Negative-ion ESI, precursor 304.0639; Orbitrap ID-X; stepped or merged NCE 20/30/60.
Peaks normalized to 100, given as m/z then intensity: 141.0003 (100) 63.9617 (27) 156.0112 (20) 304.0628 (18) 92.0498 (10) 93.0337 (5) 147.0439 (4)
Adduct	[M-H]-
Formula	C15H15NO4S
Groups	carboxylic acid, sulfonamide, benzene ring
Smiles	O=C(O)C(Cc1ccccc1)NS(=O)(=O)c1ccccc1
Name	(S)-3-phenyl-2-(phenylsulfonamido)propanoic acid
